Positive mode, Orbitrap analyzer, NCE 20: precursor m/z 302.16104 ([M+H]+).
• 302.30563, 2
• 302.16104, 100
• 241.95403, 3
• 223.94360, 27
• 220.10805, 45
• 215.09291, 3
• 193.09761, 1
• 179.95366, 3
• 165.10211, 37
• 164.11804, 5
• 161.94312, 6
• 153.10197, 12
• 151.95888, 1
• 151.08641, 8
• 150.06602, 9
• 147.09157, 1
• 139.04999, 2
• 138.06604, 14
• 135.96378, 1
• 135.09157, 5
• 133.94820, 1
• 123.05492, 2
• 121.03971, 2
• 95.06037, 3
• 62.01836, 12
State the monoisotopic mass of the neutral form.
301.1539
Candidate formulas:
C15H19N5O2 (-0.4 ppm), C15H27NOS2 (+1.2 ppm), C10H22F3N5S (-3.4 ppm), C10H19F4N5O (+4.0 ppm), C12H20FN5O3 (-4.2 ppm); 12 CHNOPSFCl formulas within 5 ppm
Deduce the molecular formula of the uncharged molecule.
C15H19N5O2
Annotate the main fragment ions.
220.10805 C11H14N3O2+; 165.10211 C9H13N2O+; 164.11804 C9H14N3+; 153.10197 C8H13N2O+; 151.08641 C8H11N2O+; 150.06602 C7H8N3O+; 138.06604 C6H8N3O+; 135.09157 C8H11N2+
Translate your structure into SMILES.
c1(C)nnccc1C(=O)NCC1(c2cnn(C)c2)CCCO1
